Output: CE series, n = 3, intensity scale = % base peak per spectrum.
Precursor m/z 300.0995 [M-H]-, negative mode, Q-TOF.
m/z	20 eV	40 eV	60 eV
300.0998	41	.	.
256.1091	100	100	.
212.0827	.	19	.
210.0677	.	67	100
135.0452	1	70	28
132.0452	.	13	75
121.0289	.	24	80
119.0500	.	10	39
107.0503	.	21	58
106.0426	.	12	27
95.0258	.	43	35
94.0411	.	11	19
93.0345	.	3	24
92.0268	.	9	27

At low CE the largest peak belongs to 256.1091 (C14H14N3O2-); by high CE, 210.0677 (C12H8N3O-) is largest.
Question: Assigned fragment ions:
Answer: 256.1091 C14H14N3O2-, 212.0827 C12H10N3O-, 210.0677 C12H8N3O-, 135.0452 C8H7O2-, 132.0452 C8H6NO-, 121.0289 C7H5O2-, 119.0500 C8H7O-, 107.0503 C7H7O-
Question: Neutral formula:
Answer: C15H15N3O4
Question: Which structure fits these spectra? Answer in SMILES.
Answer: O=C(O)c1cnc(N2CCOC(c3cccc(O)c3)C2)cn1
Question: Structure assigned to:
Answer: 5-[2-(3-hydroxyphenyl)morpholin-4-yl]pyrazine-2-carboxylic acid
